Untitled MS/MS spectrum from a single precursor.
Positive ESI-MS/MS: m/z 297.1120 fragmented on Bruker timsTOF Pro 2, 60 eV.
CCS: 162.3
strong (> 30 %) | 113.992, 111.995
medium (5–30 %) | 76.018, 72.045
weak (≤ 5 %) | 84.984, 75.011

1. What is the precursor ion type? [M+H]+
2. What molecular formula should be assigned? C13H17ClN4O2
3. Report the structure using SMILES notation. CN(C)C(=O)N1CCN(C(=O)c2cc(Cl)ccn2)CC1
